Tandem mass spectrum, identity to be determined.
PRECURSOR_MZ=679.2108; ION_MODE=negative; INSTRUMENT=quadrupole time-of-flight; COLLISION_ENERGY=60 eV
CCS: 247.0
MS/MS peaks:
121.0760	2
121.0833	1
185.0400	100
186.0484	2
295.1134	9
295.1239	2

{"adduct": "[2M-H]-", "formula": "C15H20N2O5S", "smiles": "CNS(=O)(=O)c1cccc(NC(=O)C(C(=O)O)C2CCCC2)c1"}
